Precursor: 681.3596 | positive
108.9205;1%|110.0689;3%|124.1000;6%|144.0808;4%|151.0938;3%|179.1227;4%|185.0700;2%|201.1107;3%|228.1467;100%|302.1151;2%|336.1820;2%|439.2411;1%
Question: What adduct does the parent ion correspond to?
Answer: [2M+Na]+
Question: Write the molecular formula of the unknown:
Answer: C17H23N5O2
Question: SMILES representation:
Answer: Cc1conc1NC(=O)N(C)CC1CCN(C)C1c1cccnc1
Question: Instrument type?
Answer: Bruker timsTOF Pro 2
Question: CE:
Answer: 60 eV
Question: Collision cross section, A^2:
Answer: 253.5
